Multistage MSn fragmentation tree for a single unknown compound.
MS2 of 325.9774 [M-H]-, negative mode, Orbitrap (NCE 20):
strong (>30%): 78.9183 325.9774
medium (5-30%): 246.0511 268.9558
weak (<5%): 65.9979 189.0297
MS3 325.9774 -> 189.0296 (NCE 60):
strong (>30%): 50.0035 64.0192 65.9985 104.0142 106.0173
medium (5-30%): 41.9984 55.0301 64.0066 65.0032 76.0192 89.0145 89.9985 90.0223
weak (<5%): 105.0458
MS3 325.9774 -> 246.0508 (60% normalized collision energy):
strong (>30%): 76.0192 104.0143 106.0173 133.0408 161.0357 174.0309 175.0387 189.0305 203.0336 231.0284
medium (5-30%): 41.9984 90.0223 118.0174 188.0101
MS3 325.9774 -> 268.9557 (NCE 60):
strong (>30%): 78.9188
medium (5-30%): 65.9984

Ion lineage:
C11H9BrN3O4- -(BrH)-> C11H8N3O4-
C11H9BrN3O4- -(C2H3NO)-> C9H6BrN2O3-
1. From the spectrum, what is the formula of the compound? C11H10BrN3O4
2. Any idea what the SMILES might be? Cn1c(NC(=O)c2ccc(Br)o2)cc(=O)n(C)c1=O
